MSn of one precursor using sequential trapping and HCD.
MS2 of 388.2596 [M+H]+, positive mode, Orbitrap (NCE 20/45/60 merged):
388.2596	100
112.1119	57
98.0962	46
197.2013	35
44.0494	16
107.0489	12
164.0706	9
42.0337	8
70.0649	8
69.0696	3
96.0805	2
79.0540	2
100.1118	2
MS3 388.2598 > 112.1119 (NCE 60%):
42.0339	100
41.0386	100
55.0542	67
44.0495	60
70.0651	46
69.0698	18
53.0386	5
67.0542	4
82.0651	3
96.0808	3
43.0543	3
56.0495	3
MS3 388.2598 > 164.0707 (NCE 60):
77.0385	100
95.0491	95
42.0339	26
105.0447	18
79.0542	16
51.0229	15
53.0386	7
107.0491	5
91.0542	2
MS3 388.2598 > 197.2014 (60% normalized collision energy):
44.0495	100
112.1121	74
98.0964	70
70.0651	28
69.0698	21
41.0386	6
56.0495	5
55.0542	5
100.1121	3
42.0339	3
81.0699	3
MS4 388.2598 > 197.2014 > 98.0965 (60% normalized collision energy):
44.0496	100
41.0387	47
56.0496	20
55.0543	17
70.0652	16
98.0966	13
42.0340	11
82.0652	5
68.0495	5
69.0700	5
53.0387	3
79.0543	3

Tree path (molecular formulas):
C22H34N3O3+ -(C15H20N2O3)-> C7H14N+
C22H34N3O3+ -(C13H24N2O)-> C9H10NO2+
C22H34N3O3+ -(C10H9NO3)-> C12H25N2+ -(C6H13N)-> C6H12N+
formula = C22H33N3O3
smiles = C(=O)(CNC(=O)COc1ccccc1)N1CCCC(CN2CCC(C)CC2)C1
